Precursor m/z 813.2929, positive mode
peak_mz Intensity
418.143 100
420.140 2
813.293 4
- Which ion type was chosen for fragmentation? [2M+Na]+
- What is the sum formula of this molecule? C18H25N3O5S
- Which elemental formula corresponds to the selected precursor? C36H50N6NaO10S2+
- Which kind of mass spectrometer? Bruker timsTOF Pro 2
- Energy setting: 20 eV
- CCS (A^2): 263.2
